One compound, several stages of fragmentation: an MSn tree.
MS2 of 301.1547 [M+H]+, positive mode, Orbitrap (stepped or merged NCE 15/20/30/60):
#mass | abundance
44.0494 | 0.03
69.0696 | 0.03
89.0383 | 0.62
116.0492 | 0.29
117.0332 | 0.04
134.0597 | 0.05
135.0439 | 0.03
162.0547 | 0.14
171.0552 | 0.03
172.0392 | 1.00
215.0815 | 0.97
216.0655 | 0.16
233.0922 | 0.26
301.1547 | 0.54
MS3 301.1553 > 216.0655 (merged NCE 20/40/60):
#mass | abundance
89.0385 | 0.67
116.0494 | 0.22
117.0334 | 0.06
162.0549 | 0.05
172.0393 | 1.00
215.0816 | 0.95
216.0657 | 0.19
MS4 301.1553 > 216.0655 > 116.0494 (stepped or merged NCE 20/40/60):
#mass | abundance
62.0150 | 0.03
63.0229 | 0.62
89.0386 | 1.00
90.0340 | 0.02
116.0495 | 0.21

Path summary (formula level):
C17H21N2O3+ -(C5H11N)-> C12H10NO3+ -(C4H4O3)-> C8H6N+
{"formula": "C17H20N2O3", "smiles": "CCC1(C)COCCN1C(=O)c1ccc(-c2cnco2)cc1"}
